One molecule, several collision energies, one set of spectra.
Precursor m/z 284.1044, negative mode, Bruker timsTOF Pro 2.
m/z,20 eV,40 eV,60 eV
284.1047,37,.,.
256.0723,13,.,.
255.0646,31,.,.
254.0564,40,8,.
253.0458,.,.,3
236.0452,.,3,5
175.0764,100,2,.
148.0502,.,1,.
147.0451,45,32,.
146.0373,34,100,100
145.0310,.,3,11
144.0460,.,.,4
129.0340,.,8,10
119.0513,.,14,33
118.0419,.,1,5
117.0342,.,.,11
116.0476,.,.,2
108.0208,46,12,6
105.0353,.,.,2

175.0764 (C11H11O2-) is most intense at low collision energy but is overtaken by 146.0373 (C7H4N3O-) at high collision energy.
- Ionized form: [M-H]-
- Assign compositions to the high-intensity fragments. 256.0723 C13H10N3O3-, 255.0646 C13H9N3O3-, 254.0564 C13H8N3O3-, 175.0764 C11H11O2-, 147.0451 C9H7O2-, 146.0373 C7H4N3O-, 145.0310 C9H5O2-, 129.0340 C9H5O-
- Which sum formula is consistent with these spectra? C15H15N3O3
- Give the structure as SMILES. CCOc1cccc2c1OCC(C(=O)Nc1cn[nH]c1)=C2
